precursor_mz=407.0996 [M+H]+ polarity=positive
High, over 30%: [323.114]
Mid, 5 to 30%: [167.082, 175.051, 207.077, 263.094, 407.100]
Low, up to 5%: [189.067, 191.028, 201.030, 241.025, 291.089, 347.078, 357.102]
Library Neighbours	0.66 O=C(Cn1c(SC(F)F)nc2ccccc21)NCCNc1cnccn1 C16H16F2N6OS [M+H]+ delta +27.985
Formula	C18H16F2N4O3S
Precursor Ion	C18H17F2N4O3S+
Fragments	323.114 C17H15N4O3+; 241.025 C10H7F2N2OS+; 207.077 C10H11N2O3+
Smiles	COC(=O)C(NC(=O)Cn1c(SC(F)F)nc2ccccc21)c1ccccn1
Instrument	Bruker timsTOF Pro 2
Collision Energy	20 eV
Ccs	191.3
